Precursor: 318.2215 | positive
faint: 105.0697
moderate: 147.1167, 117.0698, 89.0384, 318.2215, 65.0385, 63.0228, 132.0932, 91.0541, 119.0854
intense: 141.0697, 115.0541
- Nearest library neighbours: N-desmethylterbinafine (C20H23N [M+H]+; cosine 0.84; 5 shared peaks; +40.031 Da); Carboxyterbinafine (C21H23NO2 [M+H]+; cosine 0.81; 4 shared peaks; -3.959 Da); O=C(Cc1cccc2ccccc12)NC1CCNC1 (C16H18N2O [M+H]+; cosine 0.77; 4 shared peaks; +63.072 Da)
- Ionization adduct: [M+H]+
- Elemental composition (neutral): C23H27N
- Major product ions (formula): 147.1167 C11H15+, 141.0697 C11H9+, 117.0698 C9H9+, 115.0541 C9H7+, 89.0384 C7H5+
- Total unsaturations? 11
- Compound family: Naphthalenes
- 2D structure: CN(Cc1ccc(C(C)(C)C)cc1)Cc1cccc2ccccc12
- What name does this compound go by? butenafine
- Instrument: Orbitrap ID-X, MSn scans merged into one pseudo-MS2
- Energy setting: NCE 20/30/40/60 merged
